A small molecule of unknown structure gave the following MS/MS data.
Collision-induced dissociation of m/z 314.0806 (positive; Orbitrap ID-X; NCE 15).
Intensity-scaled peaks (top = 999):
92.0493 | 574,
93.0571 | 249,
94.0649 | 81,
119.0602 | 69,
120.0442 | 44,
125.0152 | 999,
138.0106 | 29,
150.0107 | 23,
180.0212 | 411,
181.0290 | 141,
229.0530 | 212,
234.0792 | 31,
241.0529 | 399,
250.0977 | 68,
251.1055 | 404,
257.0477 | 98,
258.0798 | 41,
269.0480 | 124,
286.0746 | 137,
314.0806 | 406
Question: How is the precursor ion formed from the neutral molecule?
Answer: [M+H]+
Question: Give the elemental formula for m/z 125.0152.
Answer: C7H6Cl+
Question: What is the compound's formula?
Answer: C15H12ClN5O
Question: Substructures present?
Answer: amide; benzene ring; aryl chloride
Question: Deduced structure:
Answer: O=C(NCc1ccccc1Cl)c1nnn(-c2ccccc2)n1
